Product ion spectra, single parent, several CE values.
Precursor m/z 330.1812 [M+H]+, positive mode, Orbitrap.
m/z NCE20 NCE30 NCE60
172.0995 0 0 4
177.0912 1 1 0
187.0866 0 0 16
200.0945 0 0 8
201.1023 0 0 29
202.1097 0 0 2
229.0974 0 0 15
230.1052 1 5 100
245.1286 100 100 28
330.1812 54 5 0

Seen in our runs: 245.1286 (C14H17N2O2+) tops the low-energy scan, 230.1052 (C13H14N2O2+) tops the high-energy scan.
Fragments: 245.1286 C14H17N2O2+; 230.1052 C13H14N2O2+; 229.0974 C13H13N2O2+; 201.1023 C12H13N2O+
Formula: C18H23N3O3
Smiles: COc1cc(OC)c2nc(C)c3c(c2c1)CN(C(=O)NC(C)C)C3
Name: N-isopropyl-6,8-dimethoxy-4-methyl-1,3-dihydro-2H-pyrrolo[3,4-c]quinoline-2-carboxamide
